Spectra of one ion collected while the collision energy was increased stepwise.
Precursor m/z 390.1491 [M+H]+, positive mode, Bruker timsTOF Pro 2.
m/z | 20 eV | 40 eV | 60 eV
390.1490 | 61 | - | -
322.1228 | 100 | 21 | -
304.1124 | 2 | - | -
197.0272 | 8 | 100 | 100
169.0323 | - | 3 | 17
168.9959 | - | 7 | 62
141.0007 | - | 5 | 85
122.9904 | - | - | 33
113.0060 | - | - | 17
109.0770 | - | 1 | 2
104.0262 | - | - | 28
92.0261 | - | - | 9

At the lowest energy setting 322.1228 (C15H20N3O3S+) is the base peak; at the highest, 197.0272 (C9H9O3S+) is.
fragments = 322.1228 C15H20N3O3S+; 197.0272 C9H9O3S+; 169.0323 C8H9O2S+; 168.9959 C7H5O3S+; 141.0007 C6H5O2S+; 122.9904 C6H3OS+; 113.0060 C5H5OS+
formula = C19H23N3O4S
smiles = CCS(=O)(=O)c1cccc(C(=O)N2CCCC(c3noc(C4CC4)n3)C2)c1
name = 3-(5-cyclopropyl-1,2,4-oxadiazol-3-yl)-1-[3-(ethanesulfonyl)benzoyl]piperidine
